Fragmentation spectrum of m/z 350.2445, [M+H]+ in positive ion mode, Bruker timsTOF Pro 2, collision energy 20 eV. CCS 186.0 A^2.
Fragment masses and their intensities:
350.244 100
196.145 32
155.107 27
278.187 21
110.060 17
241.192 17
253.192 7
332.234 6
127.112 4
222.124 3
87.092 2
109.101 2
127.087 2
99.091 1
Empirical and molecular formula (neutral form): C19H31N3O3
Suggested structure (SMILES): Cc1nc(CN2CCN(C(=O)C3CCCOC3C(C)C)CC2)oc1C
